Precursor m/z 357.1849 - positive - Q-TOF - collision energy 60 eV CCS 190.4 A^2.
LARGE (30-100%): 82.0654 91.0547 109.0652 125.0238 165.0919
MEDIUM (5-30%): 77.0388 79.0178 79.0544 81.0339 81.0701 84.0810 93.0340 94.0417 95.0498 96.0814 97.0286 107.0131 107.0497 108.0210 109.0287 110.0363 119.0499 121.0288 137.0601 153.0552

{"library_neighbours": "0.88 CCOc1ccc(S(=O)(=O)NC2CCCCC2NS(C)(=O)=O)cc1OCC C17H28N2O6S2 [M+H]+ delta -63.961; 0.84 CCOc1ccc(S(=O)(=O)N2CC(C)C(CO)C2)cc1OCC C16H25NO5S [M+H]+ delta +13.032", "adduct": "[M+H]+", "candidate_formulas": "C14H29FN2O5S (-1.4 ppm), C17H28N2O4S (+1.8 ppm), C23H23F3 (+6.8 ppm), C13H24N8O2S (+9.4 ppm); 58 CHNOPSFCl formulas within 10 ppm", "formula": "C17H28N2O4S", "precursor_ion": "C17H29N2O4S+", "smiles": "CCOc1ccc(S(=O)(=O)N2CCCC(CNC)C2)cc1OCC"}
